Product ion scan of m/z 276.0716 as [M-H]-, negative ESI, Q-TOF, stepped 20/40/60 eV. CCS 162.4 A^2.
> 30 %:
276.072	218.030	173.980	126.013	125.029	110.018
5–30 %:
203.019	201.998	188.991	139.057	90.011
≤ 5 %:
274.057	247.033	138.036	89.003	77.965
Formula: C11H16FNO4S
Smiles: OC(C)CNS(=O)(=O)c1ccc(F)c(OCC)c1
